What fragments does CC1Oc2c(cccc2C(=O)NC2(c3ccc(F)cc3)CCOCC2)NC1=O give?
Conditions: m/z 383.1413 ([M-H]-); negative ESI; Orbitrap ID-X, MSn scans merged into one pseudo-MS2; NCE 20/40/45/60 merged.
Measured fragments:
DOMINANT, over 30%	118.0300, 162.0560, 205.0617, 383.1415
INTERMEDIATE, 5 to 30%	90.0350, 144.0455, 161.0357, 339.1150
